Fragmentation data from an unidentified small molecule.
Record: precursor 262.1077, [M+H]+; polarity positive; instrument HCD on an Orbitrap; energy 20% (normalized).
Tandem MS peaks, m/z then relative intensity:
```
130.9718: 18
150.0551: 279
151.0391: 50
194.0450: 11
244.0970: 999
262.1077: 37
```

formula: C14H15NO4
smiles: COc1cc(NC(=O)C2CC=CC2)ccc1C(=O)O
name: 4-(cyclopent-3-ene-1-amido)-2-methoxybenzoic acid
